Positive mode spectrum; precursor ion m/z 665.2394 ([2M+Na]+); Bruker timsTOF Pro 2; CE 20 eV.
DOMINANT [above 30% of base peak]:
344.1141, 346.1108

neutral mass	321.1244
formula	C16H20ClN3O2
